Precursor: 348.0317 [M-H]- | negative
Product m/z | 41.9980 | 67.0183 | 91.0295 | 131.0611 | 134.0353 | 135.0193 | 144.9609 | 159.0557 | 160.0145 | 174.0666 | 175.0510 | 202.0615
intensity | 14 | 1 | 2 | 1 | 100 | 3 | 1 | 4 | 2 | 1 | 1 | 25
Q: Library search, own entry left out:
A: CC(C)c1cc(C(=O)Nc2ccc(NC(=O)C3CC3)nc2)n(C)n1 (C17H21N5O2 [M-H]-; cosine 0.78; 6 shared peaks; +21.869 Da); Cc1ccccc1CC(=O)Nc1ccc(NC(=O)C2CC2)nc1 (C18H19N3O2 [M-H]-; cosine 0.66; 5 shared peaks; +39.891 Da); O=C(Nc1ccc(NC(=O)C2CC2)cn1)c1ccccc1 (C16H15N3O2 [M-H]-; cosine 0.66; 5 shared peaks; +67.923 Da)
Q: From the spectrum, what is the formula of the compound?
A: C16H13Cl2N3O2
Q: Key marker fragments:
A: 41.9980 = cyanate
Q: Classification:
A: Benzene and substituted derivatives / Benzoic acids and derivatives
Q: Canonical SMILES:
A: C1CC1C(=O)Nc1cc(NC(=O)c2c(Cl)cccc2Cl)ccn1
Q: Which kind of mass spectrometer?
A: Orbitrap ID-X
Q: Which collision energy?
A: NCE 60
